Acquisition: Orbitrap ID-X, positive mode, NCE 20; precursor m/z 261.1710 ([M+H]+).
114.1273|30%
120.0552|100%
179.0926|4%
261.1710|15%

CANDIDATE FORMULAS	C14H20N4O (0.0 ppm), C14H28S2 (+1.8 ppm), C11H21FN4O2 (-4.3 ppm)
FORMULA	C14H20N4O
FRAGMENTS	179.0926 C8H11N4O+, 120.0552 C6H6N3+, 114.1273 C7H16N+
SMILES	CN(C(=O)C1NCc2ncncc21)C1CCCCC1
